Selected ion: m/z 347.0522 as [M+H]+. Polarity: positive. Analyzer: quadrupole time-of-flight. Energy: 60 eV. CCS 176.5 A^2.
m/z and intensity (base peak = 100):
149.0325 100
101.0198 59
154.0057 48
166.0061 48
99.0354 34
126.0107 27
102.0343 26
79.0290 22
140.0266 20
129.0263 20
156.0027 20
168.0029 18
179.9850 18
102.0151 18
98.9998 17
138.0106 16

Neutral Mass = 346.0444
Precursor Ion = C13H11ClF3N4O2+
Fragments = 179.9850 C8H3ClNO2+; 154.0057 C7H5ClNO+; 149.0325 C5H4F3N2+; 129.0263 C5H3F2N2+; 126.0107 C6H5ClN+; 102.0343 C7H4N+; 99.0354 C4H4FN2+; 79.0290 C4H3N2+
Formula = C13H10ClF3N4O2
Rdbe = 9
Groups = amide, benzene ring, pyrazole, trifluoromethyl, aryl chloride
Smiles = NC(=O)c1ccc(NC(=O)Cn2ccc(C(F)(F)F)n2)cc1Cl
Name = 2-chloro-4-{2-[3-(trifluoromethyl)-1H-pyrazol-1-yl]acetamido}benzamide
